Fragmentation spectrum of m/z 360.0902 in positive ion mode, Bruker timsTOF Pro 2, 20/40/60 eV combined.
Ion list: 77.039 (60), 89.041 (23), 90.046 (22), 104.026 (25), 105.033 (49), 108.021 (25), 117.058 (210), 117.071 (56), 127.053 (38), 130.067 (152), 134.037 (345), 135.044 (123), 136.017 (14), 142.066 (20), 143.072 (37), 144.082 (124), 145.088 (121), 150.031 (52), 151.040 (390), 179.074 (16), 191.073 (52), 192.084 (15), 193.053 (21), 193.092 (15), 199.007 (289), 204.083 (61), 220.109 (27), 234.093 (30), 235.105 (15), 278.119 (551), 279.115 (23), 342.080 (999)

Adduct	[M+H]+
Formula	C18H17NO5S
Smiles	COc1cc(S(=O)(=O)N2CC3(CC3)c3ccccc32)ccc1C(=O)O
